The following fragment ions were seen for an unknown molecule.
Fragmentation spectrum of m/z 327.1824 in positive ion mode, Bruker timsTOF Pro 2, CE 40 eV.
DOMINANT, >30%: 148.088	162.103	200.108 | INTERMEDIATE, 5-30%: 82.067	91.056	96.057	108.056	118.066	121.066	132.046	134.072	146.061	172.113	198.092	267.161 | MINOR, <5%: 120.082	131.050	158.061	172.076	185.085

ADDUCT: [M+H]+
NEUTRAL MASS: 326.1743
PRECURSOR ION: C18H23N4O2+
FRAGMENTS: 200.108 C13H14NO+, 162.103 C9H12N3+, 148.088 C8H10N3+, 146.061 C9H8NO+, 134.072 C7H8N3+, 121.066 C8H9O+, 91.056 C7H7+, 82.067 C5H8N+
DIAGNOSTIC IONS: 91.056 = benzyl/tropylium
FORMULA: C18H22N4O2
RDBE: 10
GROUPS: amide; methoxy; aniline nitrogen; benzene ring; piperidine
SMILES: C1(Nc2cccnn2)CCN(C(=O)C(OC)c2ccccc2)CC1
